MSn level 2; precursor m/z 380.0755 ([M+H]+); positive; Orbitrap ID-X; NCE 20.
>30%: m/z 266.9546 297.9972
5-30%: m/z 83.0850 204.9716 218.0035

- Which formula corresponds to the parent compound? C15H22ClNO4S2
- Anyone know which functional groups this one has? sulfonamide; benzene ring; aryl chloride
- SMILES: CN(CC1CCCC1)S(=O)(=O)c1cc(Cl)ccc1CS(C)(=O)=O
